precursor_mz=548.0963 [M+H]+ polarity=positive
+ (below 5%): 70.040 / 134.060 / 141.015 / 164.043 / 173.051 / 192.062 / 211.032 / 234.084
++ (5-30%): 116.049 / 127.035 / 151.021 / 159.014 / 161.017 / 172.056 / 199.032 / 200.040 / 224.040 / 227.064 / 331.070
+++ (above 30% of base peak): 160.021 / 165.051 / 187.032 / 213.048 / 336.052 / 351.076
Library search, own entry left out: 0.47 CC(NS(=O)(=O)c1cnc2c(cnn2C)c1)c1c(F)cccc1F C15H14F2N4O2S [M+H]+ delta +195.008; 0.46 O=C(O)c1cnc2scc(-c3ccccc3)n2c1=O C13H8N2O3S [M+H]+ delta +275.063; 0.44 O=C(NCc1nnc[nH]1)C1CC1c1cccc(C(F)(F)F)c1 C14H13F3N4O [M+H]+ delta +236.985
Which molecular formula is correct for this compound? C23H20F2N5O5PS
Fragmentation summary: 213.048 C12H9N2S+; 199.032 C11H7N2S+; 187.032 C10H7N2S+; 160.021 C9H6NS+; 70.040 C2H4N3+
Enter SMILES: CC(c1nc(-c2ccc(C#N)cc2)cs1)C(Cn1cncn1)(OCOP(=O)(O)O)c1ccc(F)cc1F
What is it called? Fosravuconazole
Instrument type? Orbitrap ID-X
CE: 60% (normalized)
